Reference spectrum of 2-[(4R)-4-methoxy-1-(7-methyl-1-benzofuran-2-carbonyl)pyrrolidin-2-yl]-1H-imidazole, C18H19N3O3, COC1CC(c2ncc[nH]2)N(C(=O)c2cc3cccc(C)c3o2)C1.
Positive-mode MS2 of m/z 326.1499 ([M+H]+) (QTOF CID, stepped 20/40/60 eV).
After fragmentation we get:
HIGH (above 30% of base peak)	119.061,159.044,326.150
MID (5-30%)	78.034,103.054,232.097
LOW (below 5%)	95.061,145.065
